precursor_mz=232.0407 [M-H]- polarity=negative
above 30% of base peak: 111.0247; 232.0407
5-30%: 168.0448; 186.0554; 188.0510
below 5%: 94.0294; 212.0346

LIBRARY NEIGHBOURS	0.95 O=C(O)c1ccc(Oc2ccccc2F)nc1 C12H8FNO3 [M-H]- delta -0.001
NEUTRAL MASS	233.0488
FORMULA	C12H8FNO3
NEUTRAL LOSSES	CO2 (carbon dioxide) to 188.0510
SMILES	O=C(O)c1ccnc(Oc2ccccc2F)c1
INSTRUMENT	Orbitrap ID-X
COLLISION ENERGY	NCE 15
